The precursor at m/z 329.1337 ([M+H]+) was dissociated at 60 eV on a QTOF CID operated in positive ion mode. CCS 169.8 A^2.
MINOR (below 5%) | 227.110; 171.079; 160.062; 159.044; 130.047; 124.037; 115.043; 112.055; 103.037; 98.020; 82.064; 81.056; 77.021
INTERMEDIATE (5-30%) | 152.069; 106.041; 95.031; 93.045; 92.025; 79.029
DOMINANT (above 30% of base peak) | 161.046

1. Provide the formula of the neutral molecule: C13H15F3N6O
2. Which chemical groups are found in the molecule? amide; primary amine; piperidine; pyrimidine; trifluoromethyl
3. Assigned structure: Cc1ccnc2nc(C(=O)N3CC(N)CCC3C(F)(F)F)nn12
4. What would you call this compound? 1-{7-methyl-[1,2,4]triazolo[1,5-a]pyrimidine-2-carbonyl}-6-(trifluoromethyl)piperidin-3-amine
